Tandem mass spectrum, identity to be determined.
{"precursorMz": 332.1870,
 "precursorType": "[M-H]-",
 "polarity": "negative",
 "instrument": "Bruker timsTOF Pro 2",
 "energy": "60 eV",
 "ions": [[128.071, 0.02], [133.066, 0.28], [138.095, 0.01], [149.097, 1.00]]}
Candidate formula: C19H27NO4
Annotation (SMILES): CC(C)(C)c1ccc(OCCC(=O)N2CCC(C(=O)O)CC2)cc1
